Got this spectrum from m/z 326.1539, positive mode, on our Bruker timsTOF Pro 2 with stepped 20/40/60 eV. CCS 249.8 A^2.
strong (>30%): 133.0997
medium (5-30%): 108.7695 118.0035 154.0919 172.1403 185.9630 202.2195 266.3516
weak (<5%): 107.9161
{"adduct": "[M+NH4]+", "formula": "C15H20N2O3S", "smiles": "c1c(CS(=O)(=O)NC(C)c2c(C)cccc2C)noc1C"}
